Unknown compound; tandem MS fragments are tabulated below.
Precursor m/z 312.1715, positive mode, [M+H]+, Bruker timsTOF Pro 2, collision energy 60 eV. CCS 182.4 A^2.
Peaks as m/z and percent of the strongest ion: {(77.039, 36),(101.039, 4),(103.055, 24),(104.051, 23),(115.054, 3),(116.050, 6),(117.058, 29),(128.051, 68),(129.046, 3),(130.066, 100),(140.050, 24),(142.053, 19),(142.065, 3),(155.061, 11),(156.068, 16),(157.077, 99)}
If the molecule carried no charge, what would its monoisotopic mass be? 311.1634. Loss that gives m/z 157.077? C8H13NO2. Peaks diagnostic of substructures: 77.039 = phenyl. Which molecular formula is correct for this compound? C18H21N3O2. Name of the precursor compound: 1-{octahydrocyclopenta[b][1,4]oxazin-4-yl}-2-(1-phenyl-1H-pyrazol-4-yl)ethan-1-one. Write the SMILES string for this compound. O=C(Cc1cnn(-c2ccccc2)c1)N1CCOC2CCCC21.
